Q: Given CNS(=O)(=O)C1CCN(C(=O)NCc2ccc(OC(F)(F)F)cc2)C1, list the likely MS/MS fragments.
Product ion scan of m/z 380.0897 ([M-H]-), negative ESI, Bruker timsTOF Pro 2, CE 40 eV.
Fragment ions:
- 163.054 | 100
- 93.998 | 49
